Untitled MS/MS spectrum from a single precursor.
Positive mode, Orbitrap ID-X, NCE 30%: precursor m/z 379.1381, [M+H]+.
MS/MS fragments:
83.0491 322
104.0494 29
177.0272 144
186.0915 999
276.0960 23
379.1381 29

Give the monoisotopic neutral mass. 378.1304. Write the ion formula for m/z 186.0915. C12H12NO+. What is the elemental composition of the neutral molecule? C18H17F3N4O2. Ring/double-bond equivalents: 11. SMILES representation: Cc1oc(-c2ccccc2)nc1CCNC(=O)c1cn(C)nc1C(F)(F)F.
